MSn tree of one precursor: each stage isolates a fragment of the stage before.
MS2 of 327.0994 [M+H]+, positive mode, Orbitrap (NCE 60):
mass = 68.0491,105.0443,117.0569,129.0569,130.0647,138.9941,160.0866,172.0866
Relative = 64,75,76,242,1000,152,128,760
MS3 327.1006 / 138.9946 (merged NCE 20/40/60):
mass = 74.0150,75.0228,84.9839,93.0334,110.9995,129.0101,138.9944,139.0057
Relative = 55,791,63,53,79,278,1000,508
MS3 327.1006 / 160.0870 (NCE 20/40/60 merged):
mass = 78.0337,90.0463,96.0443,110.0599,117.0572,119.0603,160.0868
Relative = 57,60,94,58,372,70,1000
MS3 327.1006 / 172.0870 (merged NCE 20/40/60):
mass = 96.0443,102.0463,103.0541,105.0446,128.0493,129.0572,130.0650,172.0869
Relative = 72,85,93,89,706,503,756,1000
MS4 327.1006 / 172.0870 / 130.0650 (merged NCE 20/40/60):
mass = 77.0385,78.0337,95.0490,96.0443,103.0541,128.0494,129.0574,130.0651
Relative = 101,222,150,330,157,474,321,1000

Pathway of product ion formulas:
C17H16ClN4O+, minus C10H12N4 gives C7H4ClO+
C17H16ClN4O+, minus C8H6ClNO gives C9H10N3+
C17H16ClN4O+, minus C7H6ClNO gives C10H10N3+, minus CH2N2 gives C9H8N+
From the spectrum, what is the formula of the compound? C17H15ClN4O
Deduced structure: Cn1nc(-c2ccccn2)cc1CNC(=O)c1cccc(Cl)c1
